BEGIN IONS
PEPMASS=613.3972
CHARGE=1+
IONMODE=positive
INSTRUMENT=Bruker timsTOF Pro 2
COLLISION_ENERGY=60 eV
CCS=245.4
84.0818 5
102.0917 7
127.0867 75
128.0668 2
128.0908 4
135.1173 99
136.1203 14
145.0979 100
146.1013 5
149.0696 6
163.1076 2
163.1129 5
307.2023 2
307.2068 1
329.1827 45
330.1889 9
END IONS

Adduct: [2M+H]+
Neutral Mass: 306.1943
Formula: C17H26N2O3
Smiles: NC(=O)N1CCCC1COC(=O)C1C2CC3CC(C2)CC1C3
